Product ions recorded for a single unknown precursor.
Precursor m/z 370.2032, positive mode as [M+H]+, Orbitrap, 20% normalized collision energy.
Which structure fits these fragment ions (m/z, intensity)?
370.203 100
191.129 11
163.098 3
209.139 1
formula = C20H24FN5O
smiles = Cc1nc(C(=O)N2CCCc3cc(F)ccc32)nc(N2CCC(N)C2)c1C
name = (3R)-1-[2-(6-fluoro-1,2,3,4-tetrahydroquinoline-1-carbonyl)-5,6-dimethylpyrimidin-4-yl]pyrrolidin-3-amine
